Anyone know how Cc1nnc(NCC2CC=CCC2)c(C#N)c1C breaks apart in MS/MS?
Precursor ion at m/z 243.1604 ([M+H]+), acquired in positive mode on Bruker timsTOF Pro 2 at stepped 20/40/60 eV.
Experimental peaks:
above 30% of base peak: 243.161, 149.083
5-30%: 95.086, 161.083, 67.055, 77.039, 93.070
below 5%: 91.055, 79.055
